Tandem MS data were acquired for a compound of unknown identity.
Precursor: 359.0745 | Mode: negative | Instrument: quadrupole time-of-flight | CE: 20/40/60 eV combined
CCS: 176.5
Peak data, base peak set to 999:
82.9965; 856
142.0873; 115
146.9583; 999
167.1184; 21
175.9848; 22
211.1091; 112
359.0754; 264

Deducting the [M-H]- adduct from the precursor gives 359.0745 + 1.0073 = 360.0818 Da.
We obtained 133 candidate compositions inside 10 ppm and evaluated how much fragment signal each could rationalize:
C13H20Cl2F2N2O3 -0.4 ppm, 100%
C14H20N2O5S2 +1.1 ppm, 100%
C11H21FN2O6S2 -2.0 ppm, 100%
Parsimony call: C14H20N2O5S2 (+1.1 ppm, RDBE 6) beats C13H20Cl2F2N2O3, which covers the fragments equally but needs more heteroatom kinds.
Major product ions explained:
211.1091 C10H15N2O3-, loss of C4H4O2S2
146.9583 C4H3O2S2-, loss of C10H16N2O3
142.0873 C7H12NO2-, loss of C7H7NO3S2
82.9965 C4H3S-, loss of C10H16N2O5S
Confirmed: CN(CC(=O)NC1(C(=O)O)CCCCC1)S(=O)(=O)c1cccs1 (C14H20N2O5S2).
